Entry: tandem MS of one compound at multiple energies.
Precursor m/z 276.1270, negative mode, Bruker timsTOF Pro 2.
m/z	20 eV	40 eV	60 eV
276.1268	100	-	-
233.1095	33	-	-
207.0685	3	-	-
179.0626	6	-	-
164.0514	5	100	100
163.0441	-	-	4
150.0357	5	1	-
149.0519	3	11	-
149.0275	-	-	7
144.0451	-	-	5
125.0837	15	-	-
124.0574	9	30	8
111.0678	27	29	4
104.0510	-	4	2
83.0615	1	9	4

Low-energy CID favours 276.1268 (C13H15FN5O-), whereas high-energy CID favours 164.0514 (C9H7FNO-).
adduct	[M-H]-
formula	C13H16FN5O
smiles	CCCc1nnnn1CC(=O)Nc1ccc(C)c(F)c1
name	N-(3-fluoro-4-methylphenyl)-2-(5-propyl-1H-1,2,3,4-tetrazol-1-yl)acetamide
